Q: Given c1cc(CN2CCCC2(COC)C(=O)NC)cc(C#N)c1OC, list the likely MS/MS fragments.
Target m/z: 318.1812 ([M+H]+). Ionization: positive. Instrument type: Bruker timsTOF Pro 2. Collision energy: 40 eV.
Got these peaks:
│ m/z │ 相対強度 │ 帰属 │
│ 91.0550 │ 228 │ C7H7+ │
│ 119.0497 │ 80 │ C8H7O+ │
│ 146.0608 │ 999 │ C9H8NO+ │
CCS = 182.0
